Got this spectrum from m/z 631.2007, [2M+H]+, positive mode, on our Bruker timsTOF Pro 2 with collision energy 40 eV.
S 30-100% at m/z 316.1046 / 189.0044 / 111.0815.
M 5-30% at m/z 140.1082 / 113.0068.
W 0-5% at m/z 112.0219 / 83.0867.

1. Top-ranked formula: C14H21NO3S2
2. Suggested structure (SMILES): O=S(=O)(CC)c1ccc(CNC(=O)C2CC2CCC)s1
3. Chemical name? (1R,2R)-N-{[5-(ethanesulfonyl)thiophen-2-yl]methyl}-2-propylcyclopropane-1-carboxamide
